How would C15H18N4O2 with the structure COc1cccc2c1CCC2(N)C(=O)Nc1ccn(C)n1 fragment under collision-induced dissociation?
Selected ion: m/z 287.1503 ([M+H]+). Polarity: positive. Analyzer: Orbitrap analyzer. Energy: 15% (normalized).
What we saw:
98.0712 20 C4H8N3+
145.0649 56 C10H9O+
252.1135 281 C15H14N3O+
270.1241 999 C15H16N3O2+
